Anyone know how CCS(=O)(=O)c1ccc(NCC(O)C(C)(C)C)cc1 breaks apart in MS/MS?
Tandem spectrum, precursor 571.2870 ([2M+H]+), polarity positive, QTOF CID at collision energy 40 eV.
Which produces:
m/z:
286.1467 268.1377 212.0743 200.0517 198.0583
I(rel):
0.47 0.08 0.14 0.04 1.00
ion:
[C14H24NO3S+] [C14H22NO2S+] [C10H14NO2S+] - [C9H12NO2S+]
CCS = 242.7
